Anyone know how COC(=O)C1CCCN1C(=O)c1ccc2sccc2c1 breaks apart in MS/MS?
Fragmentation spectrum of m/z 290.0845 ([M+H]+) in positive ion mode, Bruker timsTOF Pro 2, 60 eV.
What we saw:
{"mz": 89.039, "int": 39.5};
{"mz": 133.011, "int": 100.0} (C8H5S+);
{"mz": 135.007, "int": 5.0};
{"mz": 161.006, "int": 9.0} (C9H5OS+)
CCS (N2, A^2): 164.3
